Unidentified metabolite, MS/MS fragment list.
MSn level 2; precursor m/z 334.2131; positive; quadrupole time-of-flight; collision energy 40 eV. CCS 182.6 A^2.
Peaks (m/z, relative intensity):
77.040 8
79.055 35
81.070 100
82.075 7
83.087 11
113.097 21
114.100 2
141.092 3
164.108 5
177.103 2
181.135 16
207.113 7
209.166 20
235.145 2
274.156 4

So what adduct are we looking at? [M+H]+. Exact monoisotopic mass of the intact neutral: 333.2052. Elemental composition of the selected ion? C18H28N3O3+. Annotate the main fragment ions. 209.166 C12H21N2O+; 207.113 C11H15N2O2+; 181.135 C10H17N2O+; 113.097 C7H13O+; 83.087 C6H11+; 81.070 C6H9+; 79.055 C6H7+; 77.040 C6H5+. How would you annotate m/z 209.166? C12H21N2O+. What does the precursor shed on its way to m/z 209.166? C6H7NO2. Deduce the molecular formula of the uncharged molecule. C18H27N3O3. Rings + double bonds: 7. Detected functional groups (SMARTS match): amide; methoxy; piperidine. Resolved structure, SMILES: N(C(=O)c1ccc[nH]1)C1CCN(C(=O)C2(CCOC)CCC2)CC1. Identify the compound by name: N-{1-[1-(2-methoxyethyl)cyclobutanecarbonyl]piperidin-4-yl}-1H-pyrrole-2-carboxamide.
